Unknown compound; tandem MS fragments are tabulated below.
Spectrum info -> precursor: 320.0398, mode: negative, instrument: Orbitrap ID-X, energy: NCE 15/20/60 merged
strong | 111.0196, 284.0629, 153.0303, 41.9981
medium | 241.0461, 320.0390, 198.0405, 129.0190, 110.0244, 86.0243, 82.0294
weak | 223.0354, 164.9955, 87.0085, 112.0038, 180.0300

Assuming [M+Cl]-, subtracting the adduct gives 320.0398 - 34.9694 = 285.0704 Da for the neutral.
Got 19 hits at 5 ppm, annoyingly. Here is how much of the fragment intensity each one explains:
C11H16N3O2PS +1.1 ppm, 94%
C7H13F2N5O3S -1.1 ppm, 100%
C9H11N5O6 -1.9 ppm, 100%
C10H12FN5O2S +2.9 ppm, 97%
C8H17FN3O3PS -2.9 ppm, 88%
Tied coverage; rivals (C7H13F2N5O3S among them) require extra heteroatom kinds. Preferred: C9H11N5O6, -1.9 ppm, RDBE 7.
Product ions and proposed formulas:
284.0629 C9H10N5O6-, loss of hydrogen chloride (ClH)
241.0461 C9H9N2O6-, loss of ClH2N3
223.0354 C9H7N2O5-, loss of ClH4N3O
198.0405 C8H8NO5-, loss of CH3ClN4O
153.0303 C6H5N2O3-, loss of C3H6ClN3O3
129.0190 C5H5O4-, loss of C4H6ClN5O2
111.0196 C4H3N2O2-, loss of C5H8ClN3O4
110.0244 C5H4NO2-, loss of C4H7ClN4O4
41.9981 CNO-, loss of C8H11ClN4O5; cyanate
Rough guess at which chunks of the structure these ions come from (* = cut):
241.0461 *C1(CO)OC(n2ccc(=O)[nH]c2=O)C(O)C1O
153.0303 *C(O)C(*)n1ccc(=O)[nH]c1=O
129.0190 *C1OC(*)(CO)C(O)C1O
111.0196 *n1ccc(=O)[nH]c1=O
Candidate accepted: [N-]=[N+]=NC1(CO)OC(n2ccc(=O)[nH]c2=O)C(O)C1O, C9H11N5O6.
